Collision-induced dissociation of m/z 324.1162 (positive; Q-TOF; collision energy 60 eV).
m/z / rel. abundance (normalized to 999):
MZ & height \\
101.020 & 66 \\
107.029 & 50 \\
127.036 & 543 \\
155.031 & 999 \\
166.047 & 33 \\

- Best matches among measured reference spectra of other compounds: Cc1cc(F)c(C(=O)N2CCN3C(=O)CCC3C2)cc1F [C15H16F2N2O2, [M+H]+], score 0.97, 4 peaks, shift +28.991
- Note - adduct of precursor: [M+H]+
- Formula: C15H15F2N3O3
- In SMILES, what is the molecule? Cc1cc(F)c(C(=O)Nc2cnn(C(C)(C)C(=O)O)c2)cc1F
